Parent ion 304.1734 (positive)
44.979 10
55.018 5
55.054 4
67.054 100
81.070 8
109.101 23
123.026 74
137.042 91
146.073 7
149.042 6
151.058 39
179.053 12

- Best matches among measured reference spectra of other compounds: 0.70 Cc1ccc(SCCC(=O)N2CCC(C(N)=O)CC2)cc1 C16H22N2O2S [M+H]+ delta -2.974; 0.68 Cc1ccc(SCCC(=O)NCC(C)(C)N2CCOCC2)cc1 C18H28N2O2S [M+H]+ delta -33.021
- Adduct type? [M+H]+
- Candidate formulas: C18H25NOS (+1.4 ppm), C10H21N7O4 (+2.0 ppm), C15H26FNO2S (-2.3 ppm), C13H20F3N5 (-3.2 ppm); 6 CHNOPSFCl formulas within 5 ppm
- Elemental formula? C18H25NOS
- Which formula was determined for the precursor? C18H26NOS+
- SMILES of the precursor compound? Cc1ccc(SCCC(=O)NCCC2=CCCCC2)cc1
- Instrument: Orbitrap ID-X
- Collision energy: NCE 60
